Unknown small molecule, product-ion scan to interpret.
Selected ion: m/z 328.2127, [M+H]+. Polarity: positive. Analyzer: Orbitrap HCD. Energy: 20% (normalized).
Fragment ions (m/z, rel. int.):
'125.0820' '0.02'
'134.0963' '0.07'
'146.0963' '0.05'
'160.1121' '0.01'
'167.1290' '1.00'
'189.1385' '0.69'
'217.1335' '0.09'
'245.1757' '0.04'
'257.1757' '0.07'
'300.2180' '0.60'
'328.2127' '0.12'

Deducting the [M+H]+ adduct from the precursor gives 328.2127 - 1.0073 = 327.2054 Da.
Formula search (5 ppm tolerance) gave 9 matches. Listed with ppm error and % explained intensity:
C18H25N5O -1.5 ppm, 100%
C10H27ClFN9 -2.4 ppm, 30%
C15H26FN5O2 -5.0 ppm, 70%
On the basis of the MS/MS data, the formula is C18H25N5O (-1.5 ppm; 9 rings and double bonds).
Fragment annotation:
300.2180 C17H26N5+, loss of carbon monoxide (CO)
257.1757 C15H21N4+, loss of C3H5NO
245.1757 C14H21N4+, loss of C4H5NO
217.1335 C13H17N2O+, loss of C5H9N3
189.1385 C12H17N2+, loss of C6H9N3O
167.1290 C8H15N4+, loss of C10H11NO
146.0963 C10H12N+, loss of C8H14N4O
134.0963 C9H12N+, loss of C9H14N4O
Structural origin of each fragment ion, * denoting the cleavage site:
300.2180 *NCCCN(Cc1ncnn1C(C)C)C(*)Cc1ccccc1
257.1757 *CN(Cc1ncnn1C(C)C)C(*)Cc1ccccc1
245.1757 *C(Cc1ccccc1)N(*)Cc1ncnn1C(C)C
217.1335 *CN1CCCNC(=O)C1Cc1ccccc1
The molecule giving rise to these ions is CC(C)n1ncnc1CN1CCCNC(=O)C1Cc1ccccc1 (C18H25N5O).
